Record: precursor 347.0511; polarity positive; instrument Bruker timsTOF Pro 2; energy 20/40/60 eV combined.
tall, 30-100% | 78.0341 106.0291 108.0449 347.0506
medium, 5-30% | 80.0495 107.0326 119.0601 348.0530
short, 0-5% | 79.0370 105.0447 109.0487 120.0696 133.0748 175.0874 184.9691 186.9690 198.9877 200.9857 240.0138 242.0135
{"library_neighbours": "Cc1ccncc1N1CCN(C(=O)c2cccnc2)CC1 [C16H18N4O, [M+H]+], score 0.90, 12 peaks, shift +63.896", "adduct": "[M+H]+", "formula": "C15H15BrN4O", "smiles": "c1cncc(C(=O)N2CCN(c3cncc(Br)c3)CC2)c1", "name": "1-(5-bromopyridin-3-yl)-4-(pyridine-3-carbonyl)piperazine"}
